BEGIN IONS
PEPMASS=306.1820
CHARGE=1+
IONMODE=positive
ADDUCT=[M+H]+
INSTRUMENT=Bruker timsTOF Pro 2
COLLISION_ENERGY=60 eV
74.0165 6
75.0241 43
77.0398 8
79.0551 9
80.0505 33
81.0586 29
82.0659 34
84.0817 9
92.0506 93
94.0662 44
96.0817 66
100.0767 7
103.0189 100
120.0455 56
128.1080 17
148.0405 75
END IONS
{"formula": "C16H23N3O3", "groups": "amide; methoxy; tertiary amine; benzene ring; pyrrolidine", "smiles": "c1cc(C(N)=O)cc(C(=O)N(C)CC2CC(OC)CN2C)c1", "name": "N1-{[(2S,4S)-4-methoxy-1-methylpyrrolidin-2-yl]methyl}-N1-methylbenzene-1,3-dicarboxamide"}
